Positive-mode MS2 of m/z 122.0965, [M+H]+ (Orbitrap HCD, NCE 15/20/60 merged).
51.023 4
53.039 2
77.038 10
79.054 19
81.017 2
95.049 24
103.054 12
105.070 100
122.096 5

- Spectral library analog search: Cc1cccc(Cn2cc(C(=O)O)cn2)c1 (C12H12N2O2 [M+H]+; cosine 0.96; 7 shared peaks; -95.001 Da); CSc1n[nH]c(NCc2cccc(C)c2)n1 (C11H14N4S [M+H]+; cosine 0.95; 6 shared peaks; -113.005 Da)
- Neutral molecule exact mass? 121.0891
- Molecular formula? C8H11N
- Assign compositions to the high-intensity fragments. 105.070 C8H9+; 79.054 C6H7+; 77.038 C6H5+
- Identity: Phenethylamine
- Identify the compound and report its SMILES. NCCc1ccccc1
